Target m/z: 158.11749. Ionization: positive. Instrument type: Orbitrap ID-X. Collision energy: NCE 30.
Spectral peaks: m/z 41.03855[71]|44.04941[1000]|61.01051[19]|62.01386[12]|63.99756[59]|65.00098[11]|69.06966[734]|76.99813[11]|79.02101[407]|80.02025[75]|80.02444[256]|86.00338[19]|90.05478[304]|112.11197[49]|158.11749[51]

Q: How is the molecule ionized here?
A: [M+H]+
Q: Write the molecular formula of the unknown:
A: C8H15NO2
Q: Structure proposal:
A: CC(NC1CCCC1)C(=O)O
